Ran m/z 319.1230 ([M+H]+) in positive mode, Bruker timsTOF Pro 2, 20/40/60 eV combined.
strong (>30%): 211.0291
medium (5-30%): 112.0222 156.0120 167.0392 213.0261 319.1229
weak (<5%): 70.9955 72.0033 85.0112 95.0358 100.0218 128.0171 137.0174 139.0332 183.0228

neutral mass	318.1150
precursor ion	C15H19N4O2S+
fragments	167.0392 C6H7N4S+
formula	C15H18N4O2S
rdbe	9
groups	ester; thiazole; alkyne
smiles	C#CCC(OC(=O)c1sc(-c2nnc[nH]2)nc1C)C(C)(C)C
